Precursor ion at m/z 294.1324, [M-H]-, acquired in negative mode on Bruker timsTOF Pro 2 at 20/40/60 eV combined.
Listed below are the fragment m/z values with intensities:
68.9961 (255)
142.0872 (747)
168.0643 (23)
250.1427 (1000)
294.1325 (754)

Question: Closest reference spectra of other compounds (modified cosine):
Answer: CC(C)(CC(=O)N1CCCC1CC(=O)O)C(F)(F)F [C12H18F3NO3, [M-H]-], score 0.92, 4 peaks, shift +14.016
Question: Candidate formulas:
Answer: C13H20F3NO3 (+0.5 ppm), C19H21NS (+0.7 ppm), C11H25N3O2S2 (+2.9 ppm), C19H18FNO (+8.2 ppm); 21 CHNOPSFCl formulas within 10 ppm
Question: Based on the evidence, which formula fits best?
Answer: C13H20F3NO3
Question: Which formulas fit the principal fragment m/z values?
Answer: 250.1427 C12H19F3NO-, 142.0872 C7H12NO2-, 68.9961 CF3-
Question: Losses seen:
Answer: CO2 (carbon dioxide) to 250.1427
Question: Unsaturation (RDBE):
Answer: 3
Question: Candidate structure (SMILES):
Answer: CC1C(C(=O)O)CCCN1C(=O)CC(C)(C)C(F)(F)F
